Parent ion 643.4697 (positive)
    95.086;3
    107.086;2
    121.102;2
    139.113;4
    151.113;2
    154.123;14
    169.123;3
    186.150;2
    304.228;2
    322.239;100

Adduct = [2M+H]+
Formula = C19H31NO3
Fragments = 322.239 C19H32NO3+, 154.123 C9H16NO+, 139.113 C9H15O+
Groups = amide; alcohol
Smiles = O=C(CC1CC2CCC1C2)NC(C1CC1)C1(CO)CCOCC1
Instrument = Bruker timsTOF Pro 2
Collision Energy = 20/40/60 eV combined
Ccs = 257.6
